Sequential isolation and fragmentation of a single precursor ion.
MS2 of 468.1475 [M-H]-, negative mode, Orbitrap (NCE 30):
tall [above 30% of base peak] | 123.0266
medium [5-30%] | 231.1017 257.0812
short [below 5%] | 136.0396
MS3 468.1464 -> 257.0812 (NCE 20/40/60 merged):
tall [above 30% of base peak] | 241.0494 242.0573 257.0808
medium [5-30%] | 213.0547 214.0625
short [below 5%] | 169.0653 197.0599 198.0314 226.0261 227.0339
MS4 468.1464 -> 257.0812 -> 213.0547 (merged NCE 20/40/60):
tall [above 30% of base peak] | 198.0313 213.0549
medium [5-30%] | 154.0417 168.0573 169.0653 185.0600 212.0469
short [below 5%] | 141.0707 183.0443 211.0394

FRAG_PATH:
C25H26NO6S- -(C10H13NO2S)-> C15H13O4- -(C2H4O)-> C13H9O3-
{"formula": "C25H27NO6S", "class": "Carboxylic acids and derivatives", "smiles": "COc1ccc2c(C)c(CCC(=O)NC(CSCc3ccccc3)C(=O)O)c(=O)oc2c1C", "name": "EiM07-20368"}
